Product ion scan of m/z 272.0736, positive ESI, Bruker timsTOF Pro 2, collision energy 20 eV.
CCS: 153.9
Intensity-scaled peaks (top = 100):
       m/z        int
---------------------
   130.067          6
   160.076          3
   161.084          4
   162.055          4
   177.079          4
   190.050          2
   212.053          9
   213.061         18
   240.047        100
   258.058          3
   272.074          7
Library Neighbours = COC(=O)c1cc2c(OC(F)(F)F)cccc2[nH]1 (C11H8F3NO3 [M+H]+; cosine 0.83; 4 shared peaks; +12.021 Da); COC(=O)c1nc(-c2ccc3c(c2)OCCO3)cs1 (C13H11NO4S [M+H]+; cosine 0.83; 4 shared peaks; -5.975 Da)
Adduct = [M+H]+
Formula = C12H11F2NO4
Fragments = 258.058 C11H10F2NO4+, 240.047 C11H8F2NO3+, 213.061 C10H9F2NO2+, 212.053 C10H8F2NO2+, 162.055 C9H8NO2+, 161.084 C10H11NO+
Groups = ester, methoxy, benzene ring, indole
Smiles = c12ccc(OC)c(OC(F)F)c1cc(C(=O)OC)[nH]2
